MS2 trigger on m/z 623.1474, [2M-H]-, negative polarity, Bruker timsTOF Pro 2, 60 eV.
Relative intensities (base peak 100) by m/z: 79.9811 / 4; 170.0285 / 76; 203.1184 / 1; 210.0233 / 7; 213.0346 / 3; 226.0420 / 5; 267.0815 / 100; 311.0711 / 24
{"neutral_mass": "312.0780", "formula": "C13H16N2O5S", "precursor_ion": "C26H31N4O10S2-", "fragments": "210.0233 C9H8NO3S-, 170.0285 C7H8NO2S-, 79.9811 H2NO2S-", "rdbe": "7", "name": "1-(3-methyl-4-sulfamoylbenzoyl)pyrrolidine-3-carboxylic acid", "smiles": "Cc1cc(C(=O)N2CCC(C(=O)O)C2)ccc1S(N)(=O)=O"}
